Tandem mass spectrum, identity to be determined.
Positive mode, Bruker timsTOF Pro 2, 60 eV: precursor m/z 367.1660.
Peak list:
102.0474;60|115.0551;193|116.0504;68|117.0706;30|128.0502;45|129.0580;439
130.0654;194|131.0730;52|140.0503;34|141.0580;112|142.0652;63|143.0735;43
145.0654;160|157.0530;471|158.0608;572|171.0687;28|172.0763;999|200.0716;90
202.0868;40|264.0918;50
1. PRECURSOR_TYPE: [M+H]+
2. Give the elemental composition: C21H22N2O4
3. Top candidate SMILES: COc1ccc2nc(C)c(C(=O)N(C)c3ccc(OC)c(OC)c3)cc2c1
